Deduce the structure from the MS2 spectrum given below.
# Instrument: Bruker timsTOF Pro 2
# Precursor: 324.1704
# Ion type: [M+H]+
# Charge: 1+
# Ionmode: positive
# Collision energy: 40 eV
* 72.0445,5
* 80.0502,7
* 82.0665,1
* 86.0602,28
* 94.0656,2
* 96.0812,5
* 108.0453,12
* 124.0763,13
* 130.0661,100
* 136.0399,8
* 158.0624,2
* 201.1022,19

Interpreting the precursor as [M+H]+ gives M = 324.1704 - 1.0073, i.e. 323.1631 Da.
Elemental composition C19H21N3O2 (-0.8 ppm, RDBE 11), picked from 28 formulas within 10 ppm.
Main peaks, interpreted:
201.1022 C12H13N2O+, loss of C7H9NO
130.0661 C9H8N+, loss of C10H14N2O2; indolylmethyl (quinolinium)
124.0763 C7H10NO+, loss of C12H12N2O
108.0453 C6H6NO+, loss of C13H16N2O
96.0812 C6H10N+, loss of C13H12N2O2
86.0602 C4H8NO+, loss of C15H14N2O
80.0502 C5H6N+, loss of C14H16N2O2
72.0445 C3H6NO+, loss of C16H16N2O
Parts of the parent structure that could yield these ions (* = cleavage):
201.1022 *CCN(*)C(=O)Cc1c[nH]c2ccccc12
130.0661 *Cc1c[nH]c2ccccc12
124.0763 *OCC(*)c1cccn1C
96.0812 *C(*)c1cccn1C
We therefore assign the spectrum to c1cccc2c(CC(=O)N3CCOCC3c3cccn3C)c[nH]c12, a compound of formula C19H21N3O2.
Be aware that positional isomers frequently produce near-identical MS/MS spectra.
